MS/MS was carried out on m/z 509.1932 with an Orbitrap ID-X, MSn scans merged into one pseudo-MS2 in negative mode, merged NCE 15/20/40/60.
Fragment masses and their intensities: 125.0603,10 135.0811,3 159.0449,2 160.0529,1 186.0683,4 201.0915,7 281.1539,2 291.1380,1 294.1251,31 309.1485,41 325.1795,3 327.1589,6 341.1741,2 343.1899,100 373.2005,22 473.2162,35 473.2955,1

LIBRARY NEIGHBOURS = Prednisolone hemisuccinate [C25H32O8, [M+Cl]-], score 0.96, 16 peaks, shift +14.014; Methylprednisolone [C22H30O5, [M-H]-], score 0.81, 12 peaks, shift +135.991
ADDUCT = [M+Cl]-
CANDIDATE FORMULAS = C21H35ClN4O6 (-1.5 ppm), C18H38N2O10S (-1.9 ppm), C20H38ClF2N2O4P (+2.6 ppm), C26H34O8 (-3.3 ppm), C24H35N4O2PS (+4.1 ppm); 102 CHNOPSFCl formulas within 5 ppm
FORMULA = C26H34O8
PRECURSOR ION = C26H34ClO8-
FRAGMENTS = 473.2162 C26H33O8-, 294.1251 C19H18O3-, 201.0915 C13H13O2-, 186.0683 C12H10O2-, 135.0811 C9H11O-, 125.0603 C7H9O2-
CLASS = Lipids and lipid-like molecules > Steroids and steroid derivatives > Pregnane steroids
NAME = Methylprednisolone hemisuccinate
SMILES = CC1CC2C(C(O)CC3(C)C2CCC3(O)C(=O)COC(=O)CCC(=O)O)C2(C)C=CC(=O)C=C12
